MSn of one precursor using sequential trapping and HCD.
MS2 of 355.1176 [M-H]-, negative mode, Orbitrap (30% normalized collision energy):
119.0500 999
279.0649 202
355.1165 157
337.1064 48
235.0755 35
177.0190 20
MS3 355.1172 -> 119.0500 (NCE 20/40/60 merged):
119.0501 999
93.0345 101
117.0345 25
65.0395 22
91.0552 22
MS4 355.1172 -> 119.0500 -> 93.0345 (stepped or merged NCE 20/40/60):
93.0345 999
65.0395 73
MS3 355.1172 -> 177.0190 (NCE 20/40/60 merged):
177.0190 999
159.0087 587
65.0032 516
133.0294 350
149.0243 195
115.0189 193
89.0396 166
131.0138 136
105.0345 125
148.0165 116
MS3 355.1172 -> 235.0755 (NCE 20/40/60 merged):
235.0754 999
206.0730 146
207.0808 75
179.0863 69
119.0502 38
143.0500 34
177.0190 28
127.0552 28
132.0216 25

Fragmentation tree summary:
C20H19O6- -(C12H12O5)-> C8H7O- -(C2H2)-> C6H5O-
C20H19O6- -(C11H14O2)-> C9H5O4-
C20H19O6- -(C4H8O4)-> C16H11O2-
1. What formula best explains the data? C20H20O6
2. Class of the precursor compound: Flavonoids / Flavans
3. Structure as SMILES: CC(C)(O)C1Oc2cc3c(cc2C1O)C(=O)CC(c1ccc(O)cc1)O3
